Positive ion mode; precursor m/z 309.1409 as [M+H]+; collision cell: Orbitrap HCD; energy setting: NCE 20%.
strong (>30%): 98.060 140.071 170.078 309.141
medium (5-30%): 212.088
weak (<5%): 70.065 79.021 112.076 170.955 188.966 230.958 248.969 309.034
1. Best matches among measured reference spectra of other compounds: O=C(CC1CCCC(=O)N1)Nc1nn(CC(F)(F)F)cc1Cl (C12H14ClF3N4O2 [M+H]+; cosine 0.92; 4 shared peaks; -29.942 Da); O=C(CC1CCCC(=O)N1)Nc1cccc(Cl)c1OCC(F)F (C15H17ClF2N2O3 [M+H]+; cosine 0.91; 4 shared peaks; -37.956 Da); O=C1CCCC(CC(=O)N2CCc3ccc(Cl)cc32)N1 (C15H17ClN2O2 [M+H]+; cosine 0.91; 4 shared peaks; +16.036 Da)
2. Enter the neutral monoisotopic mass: 308.1336
3. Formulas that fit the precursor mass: C16H18F2N2O2 (0.0 ppm), C17H22FO2P (-1.7 ppm), C11H21F5N2S (-3.0 ppm), C19H20N2S (-3.6 ppm), C19H17FN2O (+3.7 ppm); 20 CHNOPSFCl formulas within 5 ppm
4. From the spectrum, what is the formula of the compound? C16H18F2N2O2
5. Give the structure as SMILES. c1c(F)c(F)cc2c1CCCN2C(=O)CC1CCCC(=O)N1
